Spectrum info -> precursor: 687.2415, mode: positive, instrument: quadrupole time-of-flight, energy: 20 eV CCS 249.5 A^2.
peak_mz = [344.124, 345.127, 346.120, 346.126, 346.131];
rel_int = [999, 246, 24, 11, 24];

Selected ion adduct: [2M+H]+
What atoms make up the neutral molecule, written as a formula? C15H19F2N3O2S
